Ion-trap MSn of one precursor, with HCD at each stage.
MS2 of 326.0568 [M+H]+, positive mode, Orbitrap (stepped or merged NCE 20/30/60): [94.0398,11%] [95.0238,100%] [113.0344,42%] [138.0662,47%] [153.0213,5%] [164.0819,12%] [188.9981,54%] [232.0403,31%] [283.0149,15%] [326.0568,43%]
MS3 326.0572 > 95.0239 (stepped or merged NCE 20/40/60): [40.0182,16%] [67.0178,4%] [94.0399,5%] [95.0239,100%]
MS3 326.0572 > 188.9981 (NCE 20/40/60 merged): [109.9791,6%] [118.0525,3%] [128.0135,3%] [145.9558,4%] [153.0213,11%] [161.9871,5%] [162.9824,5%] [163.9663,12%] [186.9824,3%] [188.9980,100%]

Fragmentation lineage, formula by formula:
C13H14Cl2N5O+ -(C9H11Cl2N3)-> C4H3N2O+
C13H14Cl2N5O+ -(C6H7N3O)-> C7H7Cl2N2+
{"formula": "C13H13Cl2N5O", "smiles": "O=C(c1ccn[nH]1)N1CCN(c2ncc(Cl)cc2Cl)CC1"}
